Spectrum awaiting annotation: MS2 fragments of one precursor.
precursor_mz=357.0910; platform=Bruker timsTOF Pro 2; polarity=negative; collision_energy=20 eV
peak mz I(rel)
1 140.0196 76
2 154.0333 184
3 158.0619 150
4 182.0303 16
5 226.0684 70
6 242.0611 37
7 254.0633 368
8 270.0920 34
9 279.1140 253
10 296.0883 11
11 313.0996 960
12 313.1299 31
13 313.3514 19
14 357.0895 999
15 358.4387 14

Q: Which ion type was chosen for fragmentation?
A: [M-H]-
Q: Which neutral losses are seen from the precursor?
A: CO2 (carbon dioxide) to 313.0996
Q: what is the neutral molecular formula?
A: C18H18N2O4S
Q: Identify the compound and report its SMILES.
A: c1ccc2c(c1)CN(C(=O)c1ccc(CNC(C)=O)s1)C(C(=O)O)C2
